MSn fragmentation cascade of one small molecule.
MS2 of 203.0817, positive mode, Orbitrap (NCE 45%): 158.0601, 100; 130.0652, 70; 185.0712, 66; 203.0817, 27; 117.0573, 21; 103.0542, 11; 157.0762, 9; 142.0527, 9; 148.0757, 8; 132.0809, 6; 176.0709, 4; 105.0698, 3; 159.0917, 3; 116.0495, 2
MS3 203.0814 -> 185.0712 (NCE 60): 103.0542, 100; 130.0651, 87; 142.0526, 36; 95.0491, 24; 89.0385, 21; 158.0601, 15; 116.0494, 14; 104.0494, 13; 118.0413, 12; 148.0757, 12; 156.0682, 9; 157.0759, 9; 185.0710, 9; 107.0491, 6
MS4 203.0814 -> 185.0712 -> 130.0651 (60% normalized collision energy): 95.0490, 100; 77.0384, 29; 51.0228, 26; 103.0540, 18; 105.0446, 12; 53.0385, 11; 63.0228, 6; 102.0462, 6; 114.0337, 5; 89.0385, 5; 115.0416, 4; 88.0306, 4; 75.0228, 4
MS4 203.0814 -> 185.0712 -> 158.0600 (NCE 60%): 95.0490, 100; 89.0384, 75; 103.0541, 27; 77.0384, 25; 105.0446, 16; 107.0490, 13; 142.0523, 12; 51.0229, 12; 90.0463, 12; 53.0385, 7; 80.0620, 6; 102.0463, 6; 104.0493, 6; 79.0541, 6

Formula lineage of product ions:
C11H11N2O2+ -(H2O)-> C11H9N2O+ -(C2HNO)-> C9H8N+
C11H11N2O2+ -(H2O)-> C11H9N2O+ -(CHN)-> C10H8NO+
- What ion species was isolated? [M+H]+
- Proposed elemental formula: C11H10N2O2
- What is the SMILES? Cc1ccc(-n2ccnc2)c(C(=O)O)c1
